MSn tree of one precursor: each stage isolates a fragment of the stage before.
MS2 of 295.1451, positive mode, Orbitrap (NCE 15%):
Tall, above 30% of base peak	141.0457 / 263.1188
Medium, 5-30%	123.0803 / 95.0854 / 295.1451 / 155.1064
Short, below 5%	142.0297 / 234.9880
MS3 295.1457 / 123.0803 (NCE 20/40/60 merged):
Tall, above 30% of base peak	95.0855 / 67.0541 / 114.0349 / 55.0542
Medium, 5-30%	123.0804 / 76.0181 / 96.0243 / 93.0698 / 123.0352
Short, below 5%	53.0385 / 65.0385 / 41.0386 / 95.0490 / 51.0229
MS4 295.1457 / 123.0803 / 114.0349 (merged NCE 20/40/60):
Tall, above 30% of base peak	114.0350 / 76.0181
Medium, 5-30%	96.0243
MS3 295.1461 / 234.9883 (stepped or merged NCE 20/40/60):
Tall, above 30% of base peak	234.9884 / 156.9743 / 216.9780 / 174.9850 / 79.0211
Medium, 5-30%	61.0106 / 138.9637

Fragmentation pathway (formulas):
C15H20FN2O3+, minus C7H9FN2O2 gives C8H11O+
1. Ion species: [M+H]+
2. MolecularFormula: C15H19FN2O3
3. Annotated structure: C1CCC(C(=O)OC)C(C)(NC(=O)c2ccc(F)cn2)C1
